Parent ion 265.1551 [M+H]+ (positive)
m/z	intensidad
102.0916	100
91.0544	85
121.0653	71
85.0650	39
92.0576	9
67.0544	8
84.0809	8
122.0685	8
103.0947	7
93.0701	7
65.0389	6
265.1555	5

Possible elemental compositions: C14H20N2O3 (+1.6 ppm), C12H22F2N2S (+2.5 ppm), C12H25O4P (-4.6 ppm), C8H21N6O2P (+5.5 ppm), C12H17FN6 (-7.8 ppm); 12 CHNOPSFCl formulas within 10 ppm
Molecular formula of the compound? C14H20N2O3
What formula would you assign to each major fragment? 121.0653 C8H9O+, 102.0916 C5H12NO+, 93.0701 C7H9+, 91.0544 C7H7+, 85.0650 C5H9O+, 84.0809 C5H10N+, 67.0544 C5H7+, 65.0389 C5H5+
Output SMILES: COc1ccccc1CNC(=O)NCC1CCCO1
Identify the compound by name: 1-[(2-methoxyphenyl)methyl]-3-[(oxolan-2-yl)methyl]urea
MS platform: Bruker timsTOF Pro 2
CE: 20/40/60 eV combined
Collision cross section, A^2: 158.5
